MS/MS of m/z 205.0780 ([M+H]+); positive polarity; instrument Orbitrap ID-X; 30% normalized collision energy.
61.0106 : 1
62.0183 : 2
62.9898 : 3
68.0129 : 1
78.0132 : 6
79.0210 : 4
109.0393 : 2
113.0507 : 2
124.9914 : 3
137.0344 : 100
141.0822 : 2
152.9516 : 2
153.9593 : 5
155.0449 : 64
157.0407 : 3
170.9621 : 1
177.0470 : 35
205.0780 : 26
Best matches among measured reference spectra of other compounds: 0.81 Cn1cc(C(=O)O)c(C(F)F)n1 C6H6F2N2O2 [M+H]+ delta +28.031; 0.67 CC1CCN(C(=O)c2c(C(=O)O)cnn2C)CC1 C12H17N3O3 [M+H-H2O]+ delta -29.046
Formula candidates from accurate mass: C8H10F2N2O2 (-1.5 ppm), C9H14FO2P (-4.0 ppm), C10H14ClFO (-4.9 ppm); 5 CHNOPSFCl formulas within 5 ppm
Deduce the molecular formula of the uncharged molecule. C8H10F2N2O2
Peak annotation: 177.0470 C6H7F2N2O2+; 137.0344 C6H5N2O2+
Which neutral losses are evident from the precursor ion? C2H4 (ethylene) to 177.0470
What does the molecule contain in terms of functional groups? carboxylic acid; pyrazole
Structure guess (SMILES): CCn1nc(C)c(C(=O)O)c1C(F)F
